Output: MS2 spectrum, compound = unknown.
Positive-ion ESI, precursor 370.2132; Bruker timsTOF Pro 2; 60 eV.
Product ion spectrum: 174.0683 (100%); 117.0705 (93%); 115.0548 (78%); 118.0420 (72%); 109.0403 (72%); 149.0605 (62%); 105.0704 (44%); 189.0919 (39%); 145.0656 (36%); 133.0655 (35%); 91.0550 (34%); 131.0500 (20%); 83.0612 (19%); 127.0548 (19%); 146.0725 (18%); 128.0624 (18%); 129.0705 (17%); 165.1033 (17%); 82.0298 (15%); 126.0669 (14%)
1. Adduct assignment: [M+H]+
2. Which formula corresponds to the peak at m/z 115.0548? C9H7+
3. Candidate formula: C21H27N3O3
4. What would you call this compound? 3-tert-butyl-N-[cyclopropyl(2,3-dihydro-1,4-benzodioxin-6-yl)methyl]-1-methyl-1H-pyrazole-4-carboxamide
5. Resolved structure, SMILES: Cn1cc(C(=O)NC(c2ccc3c(c2)OCCO3)C2CC2)c(C(C)(C)C)n1
